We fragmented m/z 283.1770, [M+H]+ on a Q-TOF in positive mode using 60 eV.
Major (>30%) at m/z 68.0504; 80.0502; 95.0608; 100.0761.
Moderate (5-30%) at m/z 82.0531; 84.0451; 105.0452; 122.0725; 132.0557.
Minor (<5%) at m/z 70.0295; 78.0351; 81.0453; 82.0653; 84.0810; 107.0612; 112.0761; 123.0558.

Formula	C13H22N4O3
Groups	amide; methoxy; tertiary amine; pyrrolidine
Name	(2S,4S)-1-[(5-tert-butyl-1,2,4-oxadiazol-3-yl)methyl]-4-methoxypyrrolidine-2-carboxamide
Smiles	COC1CC(C(N)=O)N(Cc2noc(C(C)(C)C)n2)C1
